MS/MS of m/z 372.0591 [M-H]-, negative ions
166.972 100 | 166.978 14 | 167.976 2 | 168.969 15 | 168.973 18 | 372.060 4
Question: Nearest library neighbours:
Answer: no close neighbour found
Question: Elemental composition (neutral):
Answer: C18H16ClN3O2S
Question: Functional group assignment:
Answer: amide, benzene ring, pyridine, morpholine, thiophene, aryl chloride
Question: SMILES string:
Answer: n1cc(NC(=O)c2sc3ccccc3c2Cl)ccc1N1CCOCC1
Question: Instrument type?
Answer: Bruker timsTOF Pro 2
Question: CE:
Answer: 20 eV
Question: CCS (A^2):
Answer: 194.2
